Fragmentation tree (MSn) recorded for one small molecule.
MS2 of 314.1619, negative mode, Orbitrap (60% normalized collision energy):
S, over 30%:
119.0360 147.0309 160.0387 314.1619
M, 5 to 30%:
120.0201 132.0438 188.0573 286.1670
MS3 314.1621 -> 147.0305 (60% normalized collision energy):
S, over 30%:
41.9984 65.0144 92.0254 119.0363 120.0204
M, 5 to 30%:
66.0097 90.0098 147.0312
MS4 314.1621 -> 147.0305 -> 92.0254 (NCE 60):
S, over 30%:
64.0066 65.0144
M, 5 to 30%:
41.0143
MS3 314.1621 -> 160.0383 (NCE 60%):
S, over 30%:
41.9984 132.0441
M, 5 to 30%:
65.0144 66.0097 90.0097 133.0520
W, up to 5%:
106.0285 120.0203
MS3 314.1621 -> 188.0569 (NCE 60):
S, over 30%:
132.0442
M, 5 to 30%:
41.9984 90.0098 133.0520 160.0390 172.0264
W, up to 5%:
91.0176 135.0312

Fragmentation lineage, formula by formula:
C16H20N5O2- -(C10H17NO)-> C6H3N4O- -(C2HNO)-> C4H2N3-
C16H20N5O2- -(C8H14O)-> C8H6N5O-
Adduct: [M-H]-. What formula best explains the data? C16H21N5O2. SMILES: c1(C(=O)N2CCC(C(C)(C)C)CC2)nc2cncnc2[nH]c1=O.
